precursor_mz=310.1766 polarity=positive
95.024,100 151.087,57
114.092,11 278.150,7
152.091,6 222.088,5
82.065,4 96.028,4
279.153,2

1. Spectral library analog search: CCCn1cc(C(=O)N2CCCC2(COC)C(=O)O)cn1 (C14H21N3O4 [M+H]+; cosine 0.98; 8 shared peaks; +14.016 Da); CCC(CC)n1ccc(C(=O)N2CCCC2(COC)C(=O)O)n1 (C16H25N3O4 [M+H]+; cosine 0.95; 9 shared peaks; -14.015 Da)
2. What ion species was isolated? [M+H]+
3. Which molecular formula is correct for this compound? C15H23N3O4
4. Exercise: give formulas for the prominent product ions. 278.150 C14H20N3O3+, 222.088 C10H12N3O3+, 151.087 C8H11N2O+, 114.092 C6H12NO+, 95.024 C4H3N2O+
5. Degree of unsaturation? 6
6. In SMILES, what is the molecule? C1CN(C(=O)c2cnn(CC(C)C)c2)C(COC)(C(=O)O)C1
7. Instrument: Bruker timsTOF Pro 2
8. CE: 40 eV
9. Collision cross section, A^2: 173.0
